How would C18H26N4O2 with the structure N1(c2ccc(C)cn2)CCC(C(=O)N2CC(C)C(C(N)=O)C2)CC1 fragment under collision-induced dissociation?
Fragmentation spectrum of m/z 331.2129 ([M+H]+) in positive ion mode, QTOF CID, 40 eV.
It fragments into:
121.076 | 100 [C7H9N2+] / 203.118 | 98 [C12H15N2O+] / 175.123 | 54 [C11H15N2+] / 173.107 | 20 [C11H13N2+] / 147.092 | 17 [C9H11N2+] / 185.108 | 14 [C12H13N2+] / 109.076 | 9 [C6H9N2+] / 174.115 | 6 [C11H14N2+] / 159.093 | 4 [C10H11N2+] / 112.076 | 4 [C6H10NO+] / 92.050 | 4 [C6H6N+] / 223.145 | 3 [C12H19N2O2+] / 175.087 | 2 [C10H11N2O+] / 135.092 | 2 [C8H11N2+] / 129.102 | 2 [C6H13N2O+]
CCS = 175.4
